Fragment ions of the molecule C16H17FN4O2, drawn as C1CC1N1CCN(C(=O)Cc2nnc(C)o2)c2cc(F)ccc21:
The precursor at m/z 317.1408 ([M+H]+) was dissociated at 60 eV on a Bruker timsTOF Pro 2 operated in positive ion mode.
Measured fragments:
| m/e | norm. int. | ion |
| ----- | ----- | ----- |
| 149.053 | 100 | C8H6FN2+ |
| 191.099 | 97 | C11H12FN2+ |
| 163.068 | 82 | C9H8FN2+ |
| 150.059 | 71 | C8H7FN2+ |
| 151.067 | 48 | C8H8FN2+ |
| 137.052 | 33 |  |
| 176.076 | 32 | C10H9FN2+ |
| 110.041 | 30 | C6H5FN+ |
| 177.082 | 26 | C10H10FN2+ |
| 148.056 | 24 | C9H7FN+ |
| 162.069 | 23 |  |
| 136.056 | 23 | C8H7FN+ |
Ion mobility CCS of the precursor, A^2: 166.9
